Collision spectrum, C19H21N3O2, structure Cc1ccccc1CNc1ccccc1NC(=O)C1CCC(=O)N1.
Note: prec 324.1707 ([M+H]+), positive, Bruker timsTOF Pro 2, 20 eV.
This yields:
<x>105.071 188.108 213.139 289.134 306.160 324.171</x>
<y>1000 26 114 48 138 111</y>
<label>"C8H9+" "" "C14H17N2+" "C19H17N2O+" "C19H20N3O+" "C19H22N3O2+"</label>
CCS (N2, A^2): 177.2
